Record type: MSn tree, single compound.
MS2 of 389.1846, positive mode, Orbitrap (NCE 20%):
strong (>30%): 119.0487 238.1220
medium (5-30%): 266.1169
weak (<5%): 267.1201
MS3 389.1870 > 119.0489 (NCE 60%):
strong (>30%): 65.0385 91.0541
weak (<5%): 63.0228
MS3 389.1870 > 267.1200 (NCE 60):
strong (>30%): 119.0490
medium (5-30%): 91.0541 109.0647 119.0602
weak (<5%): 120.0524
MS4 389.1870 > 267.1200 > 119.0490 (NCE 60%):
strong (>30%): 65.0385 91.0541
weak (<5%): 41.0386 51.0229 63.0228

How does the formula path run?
C24H25N2O3+ -(C16H18N2O2)-> C8H7O+
Anyone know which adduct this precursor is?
[M+H]+
Assigned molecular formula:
C24H24N2O3
Which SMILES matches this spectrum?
COc1ccc(NC(=O)C(Cc2ccccc2)NC(=O)c2ccc(C)cc2)cc1
